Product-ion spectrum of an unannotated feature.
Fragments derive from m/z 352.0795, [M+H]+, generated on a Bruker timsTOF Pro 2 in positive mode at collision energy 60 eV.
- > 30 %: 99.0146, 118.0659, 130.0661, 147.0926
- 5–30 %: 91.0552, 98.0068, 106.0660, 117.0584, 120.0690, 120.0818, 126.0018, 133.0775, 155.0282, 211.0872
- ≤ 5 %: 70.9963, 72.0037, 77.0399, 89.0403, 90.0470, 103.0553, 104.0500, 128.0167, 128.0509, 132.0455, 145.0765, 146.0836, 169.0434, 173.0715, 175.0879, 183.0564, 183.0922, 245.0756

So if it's [M+H]+, the molecule itself is 352.0795 - 1.0073 = 351.0722 Da.
We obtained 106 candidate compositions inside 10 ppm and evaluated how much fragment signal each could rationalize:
C15H15ClFN5S +0.4 ppm, 100%
C10H12F3N7O2S -0.9 ppm, 100%
C15H17N3O3S2 +3.1 ppm, 100%
Equal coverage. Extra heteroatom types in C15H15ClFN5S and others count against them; C15H17N3O3S2 stands (+3.1 ppm, RDBE 9).
Assigned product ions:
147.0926 C9H11N2+, loss of C6H7NO3S2
130.0661 C9H8N+, loss of C6H10N2O3S2
126.0018 C5H4NOS+, loss of C10H14N2O2S
118.0659 C8H8N+, loss of C7H10N2O3S2
99.0146 C4H5NS+, loss of C11H13N2O3S
Substructures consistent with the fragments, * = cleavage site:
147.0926 *N1CCN(*)c2ccccc2C1
126.0018 *C(=O)Cc1cncs1
99.0146 *Cc1cncs1
Conclusion: 1-(1-methanesulfonyl-2,3,4,5-tetrahydro-1H-1,4-benzodiazepin-4-yl)-2-(1,3-thiazol-5-yl)ethan-1-one, C15H17N3O3S2, CS(=O)(=O)N1CCN(C(=O)Cc2cncs2)Cc2ccccc21.
